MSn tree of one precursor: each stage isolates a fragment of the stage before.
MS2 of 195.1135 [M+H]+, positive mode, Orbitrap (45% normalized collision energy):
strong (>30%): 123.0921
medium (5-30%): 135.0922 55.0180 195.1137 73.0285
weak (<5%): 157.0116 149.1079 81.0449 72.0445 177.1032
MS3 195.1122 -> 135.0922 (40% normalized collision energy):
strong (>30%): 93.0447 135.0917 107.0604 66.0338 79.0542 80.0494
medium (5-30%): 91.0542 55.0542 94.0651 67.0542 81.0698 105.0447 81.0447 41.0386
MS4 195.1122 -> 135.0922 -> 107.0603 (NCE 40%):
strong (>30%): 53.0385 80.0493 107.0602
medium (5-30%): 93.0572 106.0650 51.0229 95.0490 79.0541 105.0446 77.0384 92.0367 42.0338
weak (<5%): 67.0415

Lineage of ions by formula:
C10H15N2O2+ -(C2H4O2)-> C8H11N2+ -(C2H4)-> C6H7N2+
FORMULA: C10H14N2O2
SMILES: O=C(O)CCn1ncc2c1CCCC2
